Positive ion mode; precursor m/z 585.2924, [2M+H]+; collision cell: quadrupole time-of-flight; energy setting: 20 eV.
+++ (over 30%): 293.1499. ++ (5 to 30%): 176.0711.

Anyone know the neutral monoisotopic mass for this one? 292.1423
What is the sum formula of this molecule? C15H20N2O4
Determine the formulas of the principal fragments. 293.1499 C15H21N2O4+; 176.0711 C10H10NO2+
Output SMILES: O=C1OCCN1c1ccc(CNC2COCCOC2)cc1
